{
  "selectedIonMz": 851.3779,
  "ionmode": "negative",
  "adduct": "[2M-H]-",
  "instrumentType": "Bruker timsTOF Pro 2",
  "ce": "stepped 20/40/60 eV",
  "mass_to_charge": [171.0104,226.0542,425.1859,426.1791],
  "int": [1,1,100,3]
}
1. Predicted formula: C19H30N4O5S
2. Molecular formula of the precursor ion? C38H59N8O10S2-
